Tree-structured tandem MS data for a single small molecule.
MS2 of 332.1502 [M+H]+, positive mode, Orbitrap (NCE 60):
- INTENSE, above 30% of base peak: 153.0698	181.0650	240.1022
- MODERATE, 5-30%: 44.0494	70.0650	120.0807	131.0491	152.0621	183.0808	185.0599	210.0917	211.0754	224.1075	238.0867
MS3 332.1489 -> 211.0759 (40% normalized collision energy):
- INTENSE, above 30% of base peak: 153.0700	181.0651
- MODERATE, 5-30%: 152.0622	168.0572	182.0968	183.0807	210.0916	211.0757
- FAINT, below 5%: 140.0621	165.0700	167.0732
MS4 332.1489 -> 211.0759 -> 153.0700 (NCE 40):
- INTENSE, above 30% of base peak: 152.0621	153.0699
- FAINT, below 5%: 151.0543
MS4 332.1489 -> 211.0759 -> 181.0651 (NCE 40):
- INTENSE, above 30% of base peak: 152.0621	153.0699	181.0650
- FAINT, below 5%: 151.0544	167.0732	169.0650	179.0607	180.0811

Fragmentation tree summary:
C18H22NO5+ -(C4H11NO3)-> C14H11O2+ -(C2H2O2)-> C12H9+
C18H22NO5+ -(C4H11NO3)-> C14H11O2+ -(CH2O)-> C13H9O+
Formula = C18H21NO5
Class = Amaryllidaceae alkaloids / Tazettine-type amaryllidaceae alkaloids
Np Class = Alkaloids > Tyrosine alkaloids
Name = Tazettine
Smiles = COC1C=CC23c4cc5c(cc4COC2(O)CN(C)C3C1)OCO5
